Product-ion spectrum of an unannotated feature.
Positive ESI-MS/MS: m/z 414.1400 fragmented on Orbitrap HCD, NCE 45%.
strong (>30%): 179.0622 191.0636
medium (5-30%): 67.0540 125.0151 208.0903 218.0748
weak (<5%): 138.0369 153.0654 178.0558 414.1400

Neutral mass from [M+H]+: 414.1400 - 1.0073 = 413.1327 Da.
Tolerance 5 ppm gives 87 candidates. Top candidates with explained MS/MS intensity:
C21H24N3O2PS +0.1 ppm, 100%
C14H20ClN9O4 +0.1 ppm, 99%
C22H24ClN3OS -0.3 ppm, 100%
C11H22F2N9O2PS +1.1 ppm, 100%
C17H21F2N5O3S -1.4 ppm, 100%
Same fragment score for C22H24ClN3OS and C21H24N3O2PS; reported formula C22H24ClN3OS (error -0.3 ppm, RDBE 12).
Peak-by-peak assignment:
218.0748 C11H12N3S+, loss of C11H13ClO
208.0903 C10H14N3S+, loss of C12H11ClO
191.0636 C10H11N2S+, loss of C12H14ClNO
179.0622 C11H12Cl+, loss of C11H13N3OS
125.0151 C7H6Cl+, loss of C15H19N3OS; chlorobenzyl
Substructures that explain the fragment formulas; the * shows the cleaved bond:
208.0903 *NCCc1nc(-c2cccs2)cn1C
191.0636 *CCc1nc(-c2cccs2)cn1C
179.0622 *C1(c2ccc(Cl)cc2)CCCC1
Identified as Cn1cc(-c2cccs2)nc1CCNC(=O)C1(c2ccc(Cl)cc2)CCCC1 (molecular formula C22H24ClN3OS).
